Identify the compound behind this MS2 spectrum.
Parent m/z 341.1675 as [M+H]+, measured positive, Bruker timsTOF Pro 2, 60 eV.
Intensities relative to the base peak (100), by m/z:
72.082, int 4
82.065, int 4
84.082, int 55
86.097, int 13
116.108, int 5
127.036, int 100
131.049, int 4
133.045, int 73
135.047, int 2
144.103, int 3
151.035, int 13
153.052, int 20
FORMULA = C17H22F2N2O3
SMILES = COCC(=O)NC(C(=O)NC1CC1c1c(F)cccc1F)C(C)C
